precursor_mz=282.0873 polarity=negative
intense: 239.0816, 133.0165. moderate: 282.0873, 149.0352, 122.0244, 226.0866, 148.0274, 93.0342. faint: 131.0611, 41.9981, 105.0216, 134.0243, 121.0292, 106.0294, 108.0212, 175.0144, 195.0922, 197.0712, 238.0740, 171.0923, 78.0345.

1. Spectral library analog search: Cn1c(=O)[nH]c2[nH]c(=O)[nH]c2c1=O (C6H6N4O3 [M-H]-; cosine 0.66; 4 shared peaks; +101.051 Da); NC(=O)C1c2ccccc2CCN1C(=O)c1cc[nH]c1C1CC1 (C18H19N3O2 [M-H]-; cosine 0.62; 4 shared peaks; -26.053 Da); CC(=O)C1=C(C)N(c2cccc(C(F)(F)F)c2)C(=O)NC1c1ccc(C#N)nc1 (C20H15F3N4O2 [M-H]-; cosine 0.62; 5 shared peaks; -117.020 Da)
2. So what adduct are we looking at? [M-H]-
3. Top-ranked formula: C15H13N3O3
4. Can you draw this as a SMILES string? c1cc(O)cc(O)c1-c1n[nH]c(=O)n1-c1ccc(C)cc1
5. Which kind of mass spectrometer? Orbitrap ID-X
6. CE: NCE 30
